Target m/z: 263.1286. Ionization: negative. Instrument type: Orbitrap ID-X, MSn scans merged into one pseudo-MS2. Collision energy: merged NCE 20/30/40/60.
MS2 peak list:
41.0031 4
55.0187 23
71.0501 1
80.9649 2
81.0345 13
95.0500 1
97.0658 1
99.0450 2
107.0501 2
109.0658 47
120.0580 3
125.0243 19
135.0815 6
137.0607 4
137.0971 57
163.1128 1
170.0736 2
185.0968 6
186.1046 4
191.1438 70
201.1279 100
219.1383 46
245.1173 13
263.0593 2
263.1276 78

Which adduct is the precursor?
[M-H]-
Calc. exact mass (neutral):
264.1362
Main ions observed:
219.1383 C14H19O2-, 201.1279 C14H17O-, 191.1438 C13H19O-
Detected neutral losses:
CO2 (carbon dioxide) to 219.1383
So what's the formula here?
C15H20O4
rdbe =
6
Superclass/class:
Lipids and lipid-like molecules > Prenol lipids > Terpene lactones
Record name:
(9E)-11a-hydroxy-3,6,10-trimethyl-6,7,8,11-tetrahydro-4H-cyclodeca[b]furan-2,5-dione
Structure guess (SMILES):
C1CC=C(C)CC2(O)OC(=O)C(C)=C2CC(=O)C1C
Common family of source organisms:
Zingiberaceae
